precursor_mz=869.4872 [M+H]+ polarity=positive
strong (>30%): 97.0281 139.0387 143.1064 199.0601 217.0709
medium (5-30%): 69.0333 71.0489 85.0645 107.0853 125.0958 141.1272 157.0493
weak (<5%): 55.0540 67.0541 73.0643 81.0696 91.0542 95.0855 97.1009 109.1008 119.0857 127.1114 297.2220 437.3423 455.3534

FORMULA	C45H72O16
CLASS	Steroids and steroid derivatives / Steroidal glycosides
NAME	Isoastragaloside I
SMILES	CC(=O)OC1COC(OC2CCC34CC35CCC3(C)C(C6(C)CCC(C(C)(C)O)O6)C(O)CC3(C)C5CC(OC3OC(CO)C(O)C(O)C3O)C4C2(C)C)C(OC(C)=O)C1O
MAIN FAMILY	Fabaceae
INSTRUMENT	Orbitrap ID-X
COLLISION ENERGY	stepped or merged NCE 15/20/60
